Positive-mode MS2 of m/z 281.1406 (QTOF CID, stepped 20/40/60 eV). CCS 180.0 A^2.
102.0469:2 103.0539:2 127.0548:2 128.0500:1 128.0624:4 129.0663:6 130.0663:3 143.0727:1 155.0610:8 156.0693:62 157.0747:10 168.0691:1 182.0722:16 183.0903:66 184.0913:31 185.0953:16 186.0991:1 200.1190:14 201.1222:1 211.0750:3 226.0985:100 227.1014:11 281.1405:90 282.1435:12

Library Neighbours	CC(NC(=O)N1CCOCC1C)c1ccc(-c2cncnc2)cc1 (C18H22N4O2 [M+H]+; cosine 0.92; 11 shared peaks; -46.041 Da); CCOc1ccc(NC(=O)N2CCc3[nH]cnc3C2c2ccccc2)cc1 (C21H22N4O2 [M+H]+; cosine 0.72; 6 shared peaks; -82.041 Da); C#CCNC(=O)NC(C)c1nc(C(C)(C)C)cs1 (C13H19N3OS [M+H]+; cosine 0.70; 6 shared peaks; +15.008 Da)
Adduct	[M+H]+
Neutral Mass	280.1324
Formula	C16H16N4O
Precursor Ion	C16H17N4O+
Fragments	226.0985 C13H12N3O+; 182.0722 C11H8N3+; 156.0693 C10H8N2+
Smiles	C#CCNC(=O)NC(C)c1ccc(-c2cncnc2)cc1
